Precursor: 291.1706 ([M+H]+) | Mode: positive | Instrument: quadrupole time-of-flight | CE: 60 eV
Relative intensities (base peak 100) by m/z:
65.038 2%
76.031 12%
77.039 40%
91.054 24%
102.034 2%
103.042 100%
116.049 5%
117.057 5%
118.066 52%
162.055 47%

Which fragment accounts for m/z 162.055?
C9H8NO2+
Formula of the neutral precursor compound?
C16H22N2O3
Q: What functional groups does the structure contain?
secondary amine, benzene ring
Deduced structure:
Cn1c(=O)oc2cc(CNCC3CCC(C)(C)O3)ccc21
